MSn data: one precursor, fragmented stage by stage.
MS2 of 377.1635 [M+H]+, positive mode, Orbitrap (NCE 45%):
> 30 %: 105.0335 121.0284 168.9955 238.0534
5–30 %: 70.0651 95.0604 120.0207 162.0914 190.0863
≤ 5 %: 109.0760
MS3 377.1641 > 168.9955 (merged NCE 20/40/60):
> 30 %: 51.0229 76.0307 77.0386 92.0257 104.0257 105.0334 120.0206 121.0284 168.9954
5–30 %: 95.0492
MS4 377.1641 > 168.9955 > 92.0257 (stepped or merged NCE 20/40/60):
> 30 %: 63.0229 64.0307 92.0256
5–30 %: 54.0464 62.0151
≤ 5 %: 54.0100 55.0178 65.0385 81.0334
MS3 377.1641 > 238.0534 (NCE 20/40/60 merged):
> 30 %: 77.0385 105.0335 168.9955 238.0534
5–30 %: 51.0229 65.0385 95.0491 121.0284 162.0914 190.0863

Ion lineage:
C18H25N4O3S+ -(C11H20N4)-> C7H5O3S+
C18H25N4O3S+ -(C7H13N3)-> C11H12NO3S+
Deduce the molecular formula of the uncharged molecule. C18H24N4O3S. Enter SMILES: n1(C)cc(CCCNC(=O)c2cccc(S(=O)(=O)N3CCCC3)c2)cn1.
